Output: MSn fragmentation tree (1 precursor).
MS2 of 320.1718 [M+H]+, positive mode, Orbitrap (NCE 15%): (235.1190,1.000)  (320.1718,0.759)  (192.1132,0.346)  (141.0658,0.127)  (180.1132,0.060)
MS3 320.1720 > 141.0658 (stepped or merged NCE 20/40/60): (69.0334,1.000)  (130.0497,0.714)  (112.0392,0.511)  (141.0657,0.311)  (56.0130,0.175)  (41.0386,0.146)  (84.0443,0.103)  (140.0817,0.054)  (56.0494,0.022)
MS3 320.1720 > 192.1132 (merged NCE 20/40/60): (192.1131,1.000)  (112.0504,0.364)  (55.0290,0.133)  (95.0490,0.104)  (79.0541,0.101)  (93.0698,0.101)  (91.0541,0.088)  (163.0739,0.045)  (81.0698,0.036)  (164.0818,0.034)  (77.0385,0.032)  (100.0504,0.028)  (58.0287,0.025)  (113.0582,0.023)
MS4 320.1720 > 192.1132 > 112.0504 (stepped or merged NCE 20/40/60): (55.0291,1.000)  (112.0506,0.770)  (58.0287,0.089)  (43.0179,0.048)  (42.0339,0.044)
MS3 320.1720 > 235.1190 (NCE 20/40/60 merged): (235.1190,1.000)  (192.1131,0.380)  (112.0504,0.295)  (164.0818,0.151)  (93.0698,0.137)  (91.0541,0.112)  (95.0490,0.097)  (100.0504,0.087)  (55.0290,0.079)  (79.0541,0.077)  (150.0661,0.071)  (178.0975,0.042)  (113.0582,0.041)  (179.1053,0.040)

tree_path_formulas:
C15H22N5O3+ -(C9H13N3O)-> C6H9N2O2+
C15H22N5O3+ -(C5H8N2O2)-> C10H14N3O+ -(C6H8)-> C4H6N3O+
C15H22N5O3+ -(C4H7NO)-> C11H15N4O2+
formula: C15H21N5O3
smiles: Cn1c(C2C(C3CC3)CCN2C(=O)N2CCCC2=O)n[nH]c1=O
